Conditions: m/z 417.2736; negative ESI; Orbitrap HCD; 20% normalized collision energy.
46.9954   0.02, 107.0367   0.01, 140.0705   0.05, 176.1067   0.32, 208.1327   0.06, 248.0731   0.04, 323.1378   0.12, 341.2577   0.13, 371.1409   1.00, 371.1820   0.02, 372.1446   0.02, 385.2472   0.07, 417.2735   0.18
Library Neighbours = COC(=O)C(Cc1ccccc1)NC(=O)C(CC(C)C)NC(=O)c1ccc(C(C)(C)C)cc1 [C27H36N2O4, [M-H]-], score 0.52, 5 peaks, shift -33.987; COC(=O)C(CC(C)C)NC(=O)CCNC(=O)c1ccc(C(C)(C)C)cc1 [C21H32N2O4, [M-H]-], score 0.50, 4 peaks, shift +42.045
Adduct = [M-H]-
Formula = C24H38N2O4
Rdbe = 7
Smiles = COC(=O)C(CC(C)C)NC(=O)C(CC(C)C)NC(=O)c1ccc(C(C)(C)C)cc1
